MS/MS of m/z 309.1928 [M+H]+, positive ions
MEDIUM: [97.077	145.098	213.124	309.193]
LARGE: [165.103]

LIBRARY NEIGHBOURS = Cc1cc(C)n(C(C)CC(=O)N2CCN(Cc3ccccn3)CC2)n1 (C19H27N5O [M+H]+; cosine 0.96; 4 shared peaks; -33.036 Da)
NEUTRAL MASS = 308.1848
CANDIDATE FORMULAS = C15H24N4O3 (+2.2 ppm), C13H26F2N4S (+2.9 ppm), C15H32O2S2 (+3.7 ppm), C14H28O7 (+6.6 ppm), C12H28N4O3S (-8.7 ppm); 14 CHNOPSFCl formulas within 10 ppm
FORMULA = C15H24N4O3
PRECURSOR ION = C15H25N4O3+
SMILES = CNC(=O)C1CN(C(=O)CC(C)n2nc(C)cc2C)CCO1
INSTRUMENT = Bruker timsTOF Pro 2
COLLISION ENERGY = 20 eV
CCS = 170.9
